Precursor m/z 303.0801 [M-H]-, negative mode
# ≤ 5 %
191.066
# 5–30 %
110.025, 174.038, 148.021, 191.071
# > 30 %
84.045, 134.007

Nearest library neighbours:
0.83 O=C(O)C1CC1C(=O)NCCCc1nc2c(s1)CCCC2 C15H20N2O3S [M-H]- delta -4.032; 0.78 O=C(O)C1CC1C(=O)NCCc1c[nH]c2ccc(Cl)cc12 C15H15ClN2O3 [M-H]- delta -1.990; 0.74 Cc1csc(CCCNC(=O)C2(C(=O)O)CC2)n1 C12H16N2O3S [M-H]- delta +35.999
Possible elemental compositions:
C15H16N2O3S (-2.6 ppm), C8H21N2O6PS (+5.2 ppm), C12H17ClF4O2 (+6.8 ppm); 59 CHNOPSFCl formulas within 10 ppm
Provide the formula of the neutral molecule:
C15H16N2O3S
What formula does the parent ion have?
C15H15N2O3S-
Identify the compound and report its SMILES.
O=C(O)C1CC1C(=O)NCCCc1nc2ccccc2s1
Instrument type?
Bruker timsTOF Pro 2
Collision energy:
60 eV
CCS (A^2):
185.6
